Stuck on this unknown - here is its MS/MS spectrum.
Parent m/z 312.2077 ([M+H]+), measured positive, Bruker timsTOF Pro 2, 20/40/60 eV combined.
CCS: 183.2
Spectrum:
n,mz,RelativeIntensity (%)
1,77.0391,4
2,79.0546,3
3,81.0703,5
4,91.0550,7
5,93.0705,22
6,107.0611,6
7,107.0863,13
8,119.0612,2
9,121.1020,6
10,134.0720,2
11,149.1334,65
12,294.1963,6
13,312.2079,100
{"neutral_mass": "311.1998", "precursor_ion": "C19H26N3O+", "fragments": "294.1963 C19H24N3+; 149.1334 C11H17+; 121.1020 C9H13+; 107.0863 C8H11+; 107.0611 C6H7N2+; 93.0705 C7H9+", "neutral_losses": "H2O (water) to 294.1963", "formula": "C19H25N3O", "rdbe": "9", "groups": "amide, pyrimidine", "name": "6-(3-methyladamantane-1-carbonyl)-5H,6H,7H,8H-pyrido[4,3-d]pyrimidine", "smiles": "CC12CC3CC(C1)CC(C(=O)N1CCc4ncncc4C1)(C3)C2"}
